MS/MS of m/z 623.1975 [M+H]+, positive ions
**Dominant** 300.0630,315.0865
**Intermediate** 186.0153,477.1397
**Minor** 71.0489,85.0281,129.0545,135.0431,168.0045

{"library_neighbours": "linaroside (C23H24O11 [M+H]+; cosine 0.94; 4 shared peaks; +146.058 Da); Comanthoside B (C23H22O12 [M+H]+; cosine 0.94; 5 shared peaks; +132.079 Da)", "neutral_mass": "622.1898", "formula": "C29H34O15", "rdbe": "13", "class": "Flavonoids / Flavonoid glycosides", "np_class": "Shikimates and Phenylpropanoids; Flavonoids; Flavones", "groups": "phenol, alcohol, methoxy, glycoside, benzene ring", "smiles": "COc1ccc(-c2cc(=O)c3c(O)c(OC)c(OC4OC(COC5OC(C)C(O)C(O)C5O)C(O)C(O)C4O)cc3o2)cc1", "name": "Pectolinarin", "main_family": "Asteraceae", "instrument": "Orbitrap ID-X", "collision_energy": "NCE 15/20/60 merged"}
